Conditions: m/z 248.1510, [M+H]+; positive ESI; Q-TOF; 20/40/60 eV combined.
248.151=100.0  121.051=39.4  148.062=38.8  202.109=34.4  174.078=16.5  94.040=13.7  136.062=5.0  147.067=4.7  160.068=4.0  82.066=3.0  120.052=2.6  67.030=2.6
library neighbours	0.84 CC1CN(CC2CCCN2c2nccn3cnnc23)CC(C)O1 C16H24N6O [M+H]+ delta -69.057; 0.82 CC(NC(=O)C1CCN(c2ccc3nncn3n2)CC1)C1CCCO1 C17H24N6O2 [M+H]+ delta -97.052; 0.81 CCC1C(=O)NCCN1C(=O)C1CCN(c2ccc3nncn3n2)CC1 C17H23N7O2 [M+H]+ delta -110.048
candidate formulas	C12H17N5O (+1.7 ppm), C9H18FN5O2 (-3.0 ppm), C12H25NS2 (+3.6 ppm), C11H22ClN3O (-5.7 ppm); 7 CHNOPSFCl formulas within 10 ppm
formula	C12H17N5O
neutral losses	C2H6O (ethanol) to 202.109
groups	pyrrolidine
smiles	n1ccn2cnnc2c1N1CCC(COCC)C1
